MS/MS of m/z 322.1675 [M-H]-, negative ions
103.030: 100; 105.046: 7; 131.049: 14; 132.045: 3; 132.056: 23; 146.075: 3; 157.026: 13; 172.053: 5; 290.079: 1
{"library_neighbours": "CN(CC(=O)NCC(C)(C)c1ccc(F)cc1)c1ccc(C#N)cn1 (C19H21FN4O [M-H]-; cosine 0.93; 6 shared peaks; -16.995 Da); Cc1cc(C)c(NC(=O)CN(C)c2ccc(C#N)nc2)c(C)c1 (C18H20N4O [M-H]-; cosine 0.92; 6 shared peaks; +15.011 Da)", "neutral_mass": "323.1746", "candidate_formulas": "C18H21N5O (+0.5 ppm), C18H29NS2 (+2.0 ppm), C17H26ClN3O (-5.1 ppm), C14H29NO5S (-5.8 ppm); 22 CHNOPSFCl formulas within 10 ppm", "formula": "C18H21N5O", "fragments": "172.053 C9H6N3O-; 132.056 C7H6N3-; 131.049 C9H7O-; 105.046 C6H5N2-; 103.030 C6H3N2-", "smiles": "CN(C)c1cccc(CNC(=O)CN(C)c2ccc(C#N)cn2)c1", "instrument": "Bruker timsTOF Pro 2", "collision_energy": "40 eV", "ccs": "179.8"}
